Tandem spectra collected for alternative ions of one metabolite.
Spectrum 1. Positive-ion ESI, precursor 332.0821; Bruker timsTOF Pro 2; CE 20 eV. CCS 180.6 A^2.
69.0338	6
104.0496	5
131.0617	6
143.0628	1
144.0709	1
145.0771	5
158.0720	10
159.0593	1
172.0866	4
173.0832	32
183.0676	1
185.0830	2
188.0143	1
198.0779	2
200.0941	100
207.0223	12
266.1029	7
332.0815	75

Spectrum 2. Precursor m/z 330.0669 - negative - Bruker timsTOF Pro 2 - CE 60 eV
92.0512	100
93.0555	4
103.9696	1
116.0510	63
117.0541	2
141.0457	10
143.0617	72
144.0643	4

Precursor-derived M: 331.0748 from 332.0821 as [M+H]+; 331.0742 from 330.0669 as [M-H]-.
1. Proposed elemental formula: C14H13N5O3S
2. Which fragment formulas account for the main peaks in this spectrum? from the [M+H]+ precursor, 207.0223 C9H7N2O2S+, 145.0771 C9H9N2+
3. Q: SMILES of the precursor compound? O=S(=O)(Nc1noc(C2CC2)n1)c1cnn(-c2ccccc2)c1
4. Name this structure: N-(5-cyclopropyl-1,2,4-oxadiazol-3-yl)-1-phenyl-1H-pyrazole-4-sulfonamide
